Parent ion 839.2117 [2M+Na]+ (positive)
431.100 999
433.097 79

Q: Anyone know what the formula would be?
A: C20H17ClN6O2
Q: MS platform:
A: Bruker timsTOF Pro 2
Q: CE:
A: 20 eV
Q: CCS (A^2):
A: 279.0
